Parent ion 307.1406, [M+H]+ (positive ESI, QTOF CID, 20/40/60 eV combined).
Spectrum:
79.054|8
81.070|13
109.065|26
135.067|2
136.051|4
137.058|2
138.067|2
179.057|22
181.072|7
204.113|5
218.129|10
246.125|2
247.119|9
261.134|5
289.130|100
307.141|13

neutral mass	306.1328
neutral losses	H2O (water) to 289.130; CH2O2 (formic acid (or H2O + CO)) to 261.134; C2H4O2 (acetic acid) to 247.119
formula	C14H18N4O4
rdbe	8
groups	carboxylic acid, imidazole, pyrimidine
smiles	n1c(CC2(CC(=O)O)CCCC2)[nH]c2c(=O)[nH]c(=O)n(C)c12
